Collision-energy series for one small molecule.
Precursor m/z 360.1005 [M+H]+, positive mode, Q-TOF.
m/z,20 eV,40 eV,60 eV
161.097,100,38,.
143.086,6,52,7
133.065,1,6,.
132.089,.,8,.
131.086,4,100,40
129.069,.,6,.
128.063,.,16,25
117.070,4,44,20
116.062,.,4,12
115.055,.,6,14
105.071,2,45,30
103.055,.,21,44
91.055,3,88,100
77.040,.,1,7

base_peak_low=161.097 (C11H13O+); base_peak_high=91.055 (C7H7+)
1. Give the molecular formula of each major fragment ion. 161.097 C11H13O+; 143.086 C11H11+; 131.086 C10H11+; 128.063 C10H8+; 117.070 C9H9+; 116.062 C9H8+; 115.055 C9H7+; 105.071 C8H9+
2. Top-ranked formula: C19H18ClNO4
3. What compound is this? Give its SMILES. O=C(Nc1cc2c(cc1Cl)OCO2)C1(c2ccccc2)CCOCC1
4. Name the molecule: N-(6-chloro-1,3-dioxaindan-5-yl)-4-phenyloxane-4-carboxamide
